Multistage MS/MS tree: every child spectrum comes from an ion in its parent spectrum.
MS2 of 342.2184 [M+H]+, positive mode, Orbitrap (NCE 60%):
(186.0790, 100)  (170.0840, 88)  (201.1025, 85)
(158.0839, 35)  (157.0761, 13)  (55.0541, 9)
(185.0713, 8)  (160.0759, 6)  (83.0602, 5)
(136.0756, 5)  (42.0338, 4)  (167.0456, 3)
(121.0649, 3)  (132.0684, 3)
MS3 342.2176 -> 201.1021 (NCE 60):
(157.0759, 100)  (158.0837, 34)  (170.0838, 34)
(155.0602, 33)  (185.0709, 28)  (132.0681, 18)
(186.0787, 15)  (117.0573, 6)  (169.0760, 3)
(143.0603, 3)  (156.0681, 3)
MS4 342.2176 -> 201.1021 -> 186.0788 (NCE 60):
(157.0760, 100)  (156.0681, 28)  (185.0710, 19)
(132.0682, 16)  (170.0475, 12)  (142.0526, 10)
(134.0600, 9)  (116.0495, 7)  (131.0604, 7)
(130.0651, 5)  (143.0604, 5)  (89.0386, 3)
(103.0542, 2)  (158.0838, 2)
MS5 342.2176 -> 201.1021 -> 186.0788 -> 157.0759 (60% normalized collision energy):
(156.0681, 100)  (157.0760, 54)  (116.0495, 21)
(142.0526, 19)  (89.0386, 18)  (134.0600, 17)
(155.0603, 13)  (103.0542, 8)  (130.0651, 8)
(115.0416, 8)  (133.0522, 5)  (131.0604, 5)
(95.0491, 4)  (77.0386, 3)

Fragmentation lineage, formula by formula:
C20H28N3O2+ -(C8H15NO)-> C12H13N2O+ -(CH3)-> C11H10N2O+ -(CHO)-> C10H9N2+
Q: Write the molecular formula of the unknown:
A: C20H27N3O2
Q: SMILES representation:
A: COc1ccc(C(NC(=O)C2CCCCCC2)c2nccn2C)cc1
